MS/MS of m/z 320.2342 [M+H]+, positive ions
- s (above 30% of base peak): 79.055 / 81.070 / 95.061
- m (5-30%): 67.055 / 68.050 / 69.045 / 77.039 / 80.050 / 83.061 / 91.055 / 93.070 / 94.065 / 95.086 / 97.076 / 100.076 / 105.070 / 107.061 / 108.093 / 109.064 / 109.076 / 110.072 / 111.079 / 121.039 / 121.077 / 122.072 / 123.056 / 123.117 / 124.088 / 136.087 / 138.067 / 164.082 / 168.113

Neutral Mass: 319.2260
Candidate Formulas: C17H34ClNO2 (-2.8 ppm), C18H29N3O2 (+3.0 ppm), C13H30ClN7 (+5.6 ppm), C15H33N3O2S (-7.6 ppm), C13H27F2N7 (-8.4 ppm); 10 CHNOPSFCl formulas within 10 ppm
Formula: C18H29N3O2
Smiles: COCCn1nc(C)c(NC(=O)C2C(C=C(C)C)C2(C)C)c1C
Instrument: Bruker timsTOF Pro 2
Collision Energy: 60 eV
Ccs: 191.2
